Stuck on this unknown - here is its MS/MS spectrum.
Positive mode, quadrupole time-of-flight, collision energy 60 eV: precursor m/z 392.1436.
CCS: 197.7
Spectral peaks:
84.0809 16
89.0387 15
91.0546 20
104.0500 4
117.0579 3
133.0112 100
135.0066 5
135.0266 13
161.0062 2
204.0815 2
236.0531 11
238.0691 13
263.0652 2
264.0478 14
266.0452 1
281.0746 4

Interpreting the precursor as [M+H]+ gives M = 392.1436 - 1.0073, i.e. 391.1363 Da.
Elemental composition C22H21N3O2S (+2.2 ppm, RDBE 14), picked from 123 formulas within 10 ppm.
Formulas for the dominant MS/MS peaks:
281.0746 C16H13N2OS+, loss of C6H9NO
264.0478 C16H10NOS+, loss of C6H12N2O
238.0691 C15H12NS+, loss of C7H10N2O2
236.0531 C15H10NS+, loss of C7H12N2O2
104.0500 C7H6N+, loss of C15H16N2O2S
84.0809 C5H10N+, loss of C17H12N2O2S
Fragment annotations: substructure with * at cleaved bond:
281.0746 *NC(=O)c1sc(-c2ccccc2)nc1-c1ccccc1
264.0478 *C(=O)c1sc(-c2ccccc2)nc1-c1ccccc1
238.0691 *c1sc(-c2ccccc2)nc1-c1ccccc1
236.0531 *c1sc(-c2ccccc2)nc1-c1ccccc1
The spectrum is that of N-(2-oxoazepan-3-yl)-2,4-diphenyl-1,3-thiazole-5-carboxamide, C22H21N3O2S, SMILES O=C(NC1CCCCNC1=O)c1sc(-c2ccccc2)nc1-c1ccccc1.
